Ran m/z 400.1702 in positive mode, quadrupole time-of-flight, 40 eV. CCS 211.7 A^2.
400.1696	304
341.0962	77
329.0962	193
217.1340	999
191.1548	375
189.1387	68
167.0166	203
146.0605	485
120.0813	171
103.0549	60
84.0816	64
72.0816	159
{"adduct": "[M+H]+", "candidate_formulas": "C16H20F3N7O2 (-0.3 ppm), C21H25N3O3S (+3.2 ppm), C15H30FN3O4S2 (-8.1 ppm); 108 CHNOPSFCl formulas within 10 ppm", "formula": "C21H25N3O3S", "fragments": "341.0962 C18H17N2O3S+; 329.0962 C17H17N2O3S+; 217.1340 C13H17N2O+; 191.1548 C12H19N2+; 167.0166 C8H7O2S+; 146.0605 C9H8NO+; 120.0813 C8H10N+; 72.0816 C4H10N+", "groups": "amide, sulfone, tertiary amine, aniline nitrogen, benzene ring, piperazine", "smiles": "CCN1CCN(c2ccc(C(=O)NC3CS(=O)(=O)c4ccccc43)cc2)CC1"}
